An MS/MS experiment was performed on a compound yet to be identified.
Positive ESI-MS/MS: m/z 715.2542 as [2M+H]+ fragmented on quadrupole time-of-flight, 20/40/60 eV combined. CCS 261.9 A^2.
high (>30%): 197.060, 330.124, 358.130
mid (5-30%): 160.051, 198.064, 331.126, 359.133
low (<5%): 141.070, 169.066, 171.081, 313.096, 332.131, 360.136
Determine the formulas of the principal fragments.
358.130 C20H16N5O2+, 197.060 C13H9O2+, 171.081 C12H11O+
Assigned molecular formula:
C20H15N5O2
Which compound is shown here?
3-phenoxy-N-[3-(1H-1,2,3,4-tetrazol-5-yl)phenyl]benzamide
SMILES:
O=C(Nc1cccc(-c2nnn[nH]2)c1)c1cccc(Oc2ccccc2)c1
